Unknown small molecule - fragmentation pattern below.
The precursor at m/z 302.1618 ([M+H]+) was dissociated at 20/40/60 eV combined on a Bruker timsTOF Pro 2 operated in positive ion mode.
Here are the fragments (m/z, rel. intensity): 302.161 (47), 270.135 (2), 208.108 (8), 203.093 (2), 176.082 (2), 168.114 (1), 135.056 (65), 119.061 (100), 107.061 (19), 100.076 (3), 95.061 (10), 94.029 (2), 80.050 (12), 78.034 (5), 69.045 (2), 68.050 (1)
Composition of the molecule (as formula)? C15H19N5O2
Q: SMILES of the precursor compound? COC1CC(c2ncc[nH]2)N(C(=O)c2cnc(C)nc2C)C1
